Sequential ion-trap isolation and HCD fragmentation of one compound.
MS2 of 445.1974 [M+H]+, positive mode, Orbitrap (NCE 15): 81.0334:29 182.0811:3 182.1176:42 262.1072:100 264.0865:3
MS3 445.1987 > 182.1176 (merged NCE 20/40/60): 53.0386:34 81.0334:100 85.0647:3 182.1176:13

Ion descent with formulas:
C23H29N2O7+ -(C13H13NO5)-> C10H16NO2+
- MolecularFormula: C23H28N2O7
- Predicted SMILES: COc1cc(NC(=O)C2C3C=CC4(CN(CC5CCCO5)C(=O)C24)O3)cc(OC)c1OC
